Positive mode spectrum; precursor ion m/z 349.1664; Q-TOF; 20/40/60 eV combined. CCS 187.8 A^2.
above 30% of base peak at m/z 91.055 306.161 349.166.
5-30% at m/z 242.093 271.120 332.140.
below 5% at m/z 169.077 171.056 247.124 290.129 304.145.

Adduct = [M+H]+
Neutral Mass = 348.1586
Precursor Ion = C20H21N4O2+
Fragments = 332.140 C20H18N3O2+, 306.161 C19H20N3O+, 271.120 C14H15N4O2+, 242.093 C13H12N3O2+, 91.055 C7H7+
Formula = C20H20N4O2
Rdbe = 13
Smiles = CN(Cc1ccccc1)C(=O)Cn1cc(C(N)=O)c(-c2ccccc2)n1
